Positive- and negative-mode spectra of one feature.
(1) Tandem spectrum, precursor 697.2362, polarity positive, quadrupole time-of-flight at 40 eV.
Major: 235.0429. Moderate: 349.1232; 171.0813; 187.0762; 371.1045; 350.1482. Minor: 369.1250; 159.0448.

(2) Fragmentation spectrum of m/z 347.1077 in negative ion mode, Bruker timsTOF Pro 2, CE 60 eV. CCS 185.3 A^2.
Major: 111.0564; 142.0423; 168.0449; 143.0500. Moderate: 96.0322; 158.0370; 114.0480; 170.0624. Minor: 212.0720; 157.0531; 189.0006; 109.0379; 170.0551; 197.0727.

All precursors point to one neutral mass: 348.1145 from 697.2362 as [2M+H]+; 348.1150 from 347.1077 as [M-H]-.
Q: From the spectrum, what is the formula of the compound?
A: C17H20N2O4S
Q: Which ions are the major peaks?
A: from the [M-H]- precursor, 189.0006 C10H5O2S-, 143.0500 C10H7O-, 142.0423 C10H6O-, 114.0480 C9H6-, 111.0564 C5H7N2O-
Q: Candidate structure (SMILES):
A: CCOc1ccc(S(=O)(=O)NC2CC(=O)N(C)C2)c2ccccc12
